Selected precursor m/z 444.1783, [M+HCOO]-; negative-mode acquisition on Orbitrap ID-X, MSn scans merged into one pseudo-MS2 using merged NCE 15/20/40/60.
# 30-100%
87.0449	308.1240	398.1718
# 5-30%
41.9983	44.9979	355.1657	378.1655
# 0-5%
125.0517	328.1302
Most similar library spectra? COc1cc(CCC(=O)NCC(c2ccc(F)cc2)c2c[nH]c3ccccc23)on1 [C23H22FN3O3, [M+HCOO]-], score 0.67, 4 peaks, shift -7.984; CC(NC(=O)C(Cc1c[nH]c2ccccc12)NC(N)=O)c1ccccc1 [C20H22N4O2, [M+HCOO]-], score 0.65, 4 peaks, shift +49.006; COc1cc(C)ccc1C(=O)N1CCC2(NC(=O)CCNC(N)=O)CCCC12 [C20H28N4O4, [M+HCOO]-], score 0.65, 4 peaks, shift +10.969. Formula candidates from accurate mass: C18H26FN3O6 (-1.2 ppm), C19H30FN3OS2 (-3.3 ppm), C24H30ClNS (+3.4 ppm), C15H27F2N3O7 (-4.0 ppm); 41 CHNOPSFCl formulas within 5 ppm. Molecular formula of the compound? C18H26FN3O6. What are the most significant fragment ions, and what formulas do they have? 398.1718 C18H25FN3O6-, 308.1240 C14H18N3O5-, 87.0449 C4H7O2-. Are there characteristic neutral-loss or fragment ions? 41.9983 = cyanate. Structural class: Pyrimidine nucleosides / Pyrimidine 2-deoxyribonucleosides. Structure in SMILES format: CC(C)C(=O)OCC1OC(n2ccc(N)nc2=O)C(C)(F)C1OC(=O)C(C)C. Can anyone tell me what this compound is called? Mericitabine.
